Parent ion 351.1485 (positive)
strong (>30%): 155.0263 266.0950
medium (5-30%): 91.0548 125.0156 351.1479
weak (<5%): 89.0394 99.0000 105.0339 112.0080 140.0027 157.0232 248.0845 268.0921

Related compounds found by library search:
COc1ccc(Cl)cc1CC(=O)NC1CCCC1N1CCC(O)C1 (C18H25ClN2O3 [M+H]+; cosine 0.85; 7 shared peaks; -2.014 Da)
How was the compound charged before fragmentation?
[M+H]+
Based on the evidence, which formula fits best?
C18H23ClN2O3
Translate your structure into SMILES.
COc1ccc(Cl)c(CN2C(C(=O)NC3CC3)CC3OCCC32)c1
Instrument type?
Bruker timsTOF Pro 2
Which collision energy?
stepped 20/40/60 eV
